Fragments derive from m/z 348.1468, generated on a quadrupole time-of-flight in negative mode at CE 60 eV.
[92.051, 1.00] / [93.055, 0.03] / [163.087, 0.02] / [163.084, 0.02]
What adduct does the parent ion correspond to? [M-H]-
Formula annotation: C19H19N5O2
Proposed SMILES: O=C(CCNC(=O)Nc1ccn(-c2ccccc2)n1)Nc1ccccc1
What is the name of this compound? N-phenyl-3-{[(1-phenyl-1H-pyrazol-3-yl)carbamoyl]amino}propanamide
